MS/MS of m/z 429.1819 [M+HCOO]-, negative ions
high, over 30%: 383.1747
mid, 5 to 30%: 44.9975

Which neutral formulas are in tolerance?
C25H24N2O2 (-0.2 ppm), C17H28N4O4S (+1.5 ppm), C16H32O8S (+5.0 ppm); 41 CHNOPSFCl formulas within 5 ppm
Provide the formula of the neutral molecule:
C25H24N2O2
Ion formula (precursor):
C26H25N2O4-
Exercise: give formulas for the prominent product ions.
383.1747 C25H23N2O2-
Annotated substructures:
amide; benzene ring; indole
What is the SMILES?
CCOc1ccc(C(=O)NCC(c2ccccc2)c2c[nH]c3ccccc23)cc1
Instrument:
Orbitrap ID-X
CE:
NCE 15%
